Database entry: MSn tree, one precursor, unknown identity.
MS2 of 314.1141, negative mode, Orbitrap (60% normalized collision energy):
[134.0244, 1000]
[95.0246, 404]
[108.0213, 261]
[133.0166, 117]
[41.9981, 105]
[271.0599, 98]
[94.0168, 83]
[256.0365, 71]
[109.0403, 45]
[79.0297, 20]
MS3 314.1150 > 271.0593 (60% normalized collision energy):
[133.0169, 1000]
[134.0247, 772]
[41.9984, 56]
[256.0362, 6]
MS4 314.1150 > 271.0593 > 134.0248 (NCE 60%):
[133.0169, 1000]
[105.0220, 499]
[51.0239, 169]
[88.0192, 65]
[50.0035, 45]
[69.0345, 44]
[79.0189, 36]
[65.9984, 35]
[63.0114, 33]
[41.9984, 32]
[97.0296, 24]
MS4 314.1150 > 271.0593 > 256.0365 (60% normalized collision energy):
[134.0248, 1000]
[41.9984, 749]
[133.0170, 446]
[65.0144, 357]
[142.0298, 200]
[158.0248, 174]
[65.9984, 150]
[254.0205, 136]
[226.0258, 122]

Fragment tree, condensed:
C16H16N3O4- -(C3H7)-> C13H9N3O4- -(CH3)-> C12H6N3O4-
- Adduct: [M-H]-
- Which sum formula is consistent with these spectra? C16H17N3O4
- SMILES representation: COc1ccc2c(c1)C(NC(=O)c1cnc(OC)nc1)CCO2
